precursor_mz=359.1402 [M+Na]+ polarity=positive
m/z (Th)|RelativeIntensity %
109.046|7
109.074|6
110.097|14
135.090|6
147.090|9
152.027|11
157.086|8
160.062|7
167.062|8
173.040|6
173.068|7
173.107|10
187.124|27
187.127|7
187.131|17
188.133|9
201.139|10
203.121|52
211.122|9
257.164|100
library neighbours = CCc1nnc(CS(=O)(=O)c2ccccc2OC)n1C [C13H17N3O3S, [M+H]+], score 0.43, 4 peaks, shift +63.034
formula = C17H24N2O3S
precursor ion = C17H24N2NaO3S+
smiles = CS(=O)(=O)CCCC(=O)N1CCN(CC2CC2)c2ccccc21
instrument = Bruker timsTOF Pro 2
collision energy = 40 eV
ccs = 187.2
